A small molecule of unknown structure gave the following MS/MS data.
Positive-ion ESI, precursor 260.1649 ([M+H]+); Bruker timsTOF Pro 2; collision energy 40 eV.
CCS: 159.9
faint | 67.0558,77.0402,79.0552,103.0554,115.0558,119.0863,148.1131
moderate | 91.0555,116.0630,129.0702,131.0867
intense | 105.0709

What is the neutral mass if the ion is [M+H]+? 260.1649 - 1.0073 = 259.1576 Da.
Got 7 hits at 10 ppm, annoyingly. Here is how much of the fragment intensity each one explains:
C9H21N7S -1.1 ppm, 76%
C16H21NO2 +1.5 ppm, 100%
C6H19F2N7O2 +3.1 ppm, 77%
C9H18FN7O +7.5 ppm, 95%
The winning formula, C16H21NO2, shows a +1.5 ppm deviation and RDBE 7.
MS2 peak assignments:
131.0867 C10H11+, loss of C6H11NO2
129.0702 C10H9+, loss of C6H13NO2
116.0630 C9H8+, loss of C7H14NO2
105.0709 C8H9+, loss of C8H13NO2
103.0554 C8H7+, loss of C8H15NO2
91.0555 C7H7+, loss of C9H15NO2; benzyl/tropylium
79.0552 C6H7+, loss of C10H15NO2
Fragmentation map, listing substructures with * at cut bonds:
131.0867 *CC(*)Cc1ccc(C)cc1
129.0702 *CC(*)Cc1ccc(C)cc1
116.0630 *C(*)Cc1ccc(C)cc1
105.0709 *Cc1ccc(C)cc1
Answer: C16H21NO2, Cc1ccc(CC(CO)NC(=O)C2CC=CC2)cc1
